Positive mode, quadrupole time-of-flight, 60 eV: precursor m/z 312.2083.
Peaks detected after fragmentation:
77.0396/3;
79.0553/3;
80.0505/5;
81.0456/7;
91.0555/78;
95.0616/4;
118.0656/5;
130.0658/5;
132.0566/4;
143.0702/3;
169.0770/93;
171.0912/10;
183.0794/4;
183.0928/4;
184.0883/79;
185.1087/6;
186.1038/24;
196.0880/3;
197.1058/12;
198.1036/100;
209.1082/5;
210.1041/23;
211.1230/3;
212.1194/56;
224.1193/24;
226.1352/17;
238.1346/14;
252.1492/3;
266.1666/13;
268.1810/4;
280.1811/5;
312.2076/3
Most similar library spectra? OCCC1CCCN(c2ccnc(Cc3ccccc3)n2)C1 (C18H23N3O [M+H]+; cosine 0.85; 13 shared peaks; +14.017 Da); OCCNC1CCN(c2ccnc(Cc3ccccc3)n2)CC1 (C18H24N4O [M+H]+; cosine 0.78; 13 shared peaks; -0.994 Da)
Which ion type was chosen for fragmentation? [M+H]+
Predicted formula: C19H25N3O
Molecular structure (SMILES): c1cccc(Cc2nccc(N3CCCCC(COC)C3)n2)c1
Which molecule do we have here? 1-(2-benzylpyrimidin-4-yl)-3-(methoxymethyl)azepane
